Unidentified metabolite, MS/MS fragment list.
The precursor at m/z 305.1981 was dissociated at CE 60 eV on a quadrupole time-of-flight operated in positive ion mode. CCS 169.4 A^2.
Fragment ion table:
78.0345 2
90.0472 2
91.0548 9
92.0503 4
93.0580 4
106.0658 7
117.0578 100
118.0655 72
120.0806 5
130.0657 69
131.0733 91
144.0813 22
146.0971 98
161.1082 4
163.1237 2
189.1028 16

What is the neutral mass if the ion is [M+H]+? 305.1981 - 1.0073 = 304.1908 Da.
At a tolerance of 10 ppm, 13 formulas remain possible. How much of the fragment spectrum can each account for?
C16H24N4O2 +3.0 ppm, 99%
C9H21FN10O +8.0 ppm, 72%
C11H22F2N8 -9.0 ppm, 45%
In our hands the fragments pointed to C16H24N4O2: +3.0 ppm, RDBE 7.
Consistent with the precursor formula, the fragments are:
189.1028 C11H13N2O+, loss of C5H12N2O
146.0971 C10H12N+, loss of C6H13N3O2
144.0813 C10H10N+, loss of C6H15N3O2
131.0733 C9H9N+, loss of C7H16N3O2
130.0657 C9H8N+, loss of C7H17N3O2
118.0655 C8H8N+, loss of C8H17N3O2
117.0578 C8H7N+, loss of C8H18N3O2
106.0658 C7H8N+, loss of C9H17N3O2
91.0548 C7H7+, loss of C9H18N4O2
Bond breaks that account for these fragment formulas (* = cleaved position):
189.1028 *C(=O)N1CCC(c2ccccn2)CC1
146.0971 *CCC(CC*)c1ccccn1
144.0813 *CCC(CC*)c1ccccn1
The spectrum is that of N-(propan-2-yl)-2-{[4-(pyridin-2-yl)piperidine-1-carbonyl]amino}acetamide, C16H24N4O2, SMILES N1(C(=O)NCC(=O)NC(C)C)CCC(c2ccccn2)CC1.
